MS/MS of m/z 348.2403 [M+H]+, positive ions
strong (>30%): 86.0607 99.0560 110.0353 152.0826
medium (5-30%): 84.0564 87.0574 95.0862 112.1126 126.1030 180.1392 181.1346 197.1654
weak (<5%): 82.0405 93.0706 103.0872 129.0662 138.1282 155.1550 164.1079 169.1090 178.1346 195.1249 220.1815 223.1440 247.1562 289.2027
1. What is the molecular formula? C18H29N5O2
2. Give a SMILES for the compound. CC(=O)N1CCN(C(=O)Nc2ccn(C(C)C)n2)CC12CCCCC2
3. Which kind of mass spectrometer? Bruker timsTOF Pro 2
4. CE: 40 eV
5. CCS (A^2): 188.5
